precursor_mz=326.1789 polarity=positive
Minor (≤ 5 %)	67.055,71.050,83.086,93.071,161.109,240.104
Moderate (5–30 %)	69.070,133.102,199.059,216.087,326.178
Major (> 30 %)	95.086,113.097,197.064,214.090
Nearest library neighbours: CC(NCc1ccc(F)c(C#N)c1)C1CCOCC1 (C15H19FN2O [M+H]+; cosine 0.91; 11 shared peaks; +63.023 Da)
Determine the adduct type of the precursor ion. [M+H]+
Formula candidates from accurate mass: C15H21F2N5O (+0.6 ppm), C17H27NO3S (+1.4 ppm), C14H25F2NO5 (+4.7 ppm), C16H30Cl2FN (-7.1 ppm), C13H23N7OS (+9.7 ppm); 26 CHNOPSFCl formulas within 10 ppm
State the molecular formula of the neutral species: C17H27NO3S
What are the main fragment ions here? 214.090 C10H16NO2S+, 197.064 C10H13O2S+, 113.097 C7H13O+, 95.086 C7H11+, 69.070 C5H9+
Loss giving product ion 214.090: C7H12O
What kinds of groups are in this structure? sulfonamide, benzene ring
Which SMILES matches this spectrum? CC(NS(=O)(=O)c1ccc(C(C)(C)C)cc1)C1CCOCC1
What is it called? 4-tert-butyl-N-[1-(oxan-4-yl)ethyl]benzene-1-sulfonamide
Which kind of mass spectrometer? Bruker timsTOF Pro 2
Energy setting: 20 eV
CCS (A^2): 178.2
